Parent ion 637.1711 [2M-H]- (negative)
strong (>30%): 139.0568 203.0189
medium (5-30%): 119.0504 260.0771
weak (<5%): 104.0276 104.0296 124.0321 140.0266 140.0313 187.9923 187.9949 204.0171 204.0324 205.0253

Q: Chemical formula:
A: C13H18FNO5S
Q: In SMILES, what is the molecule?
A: CCCN(CC(=O)O)S(=O)(=O)c1ccc(OC)c(F)c1C
Q: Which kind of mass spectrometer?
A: Bruker timsTOF Pro 2
Q: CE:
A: 60 eV
Q: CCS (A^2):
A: 231.7
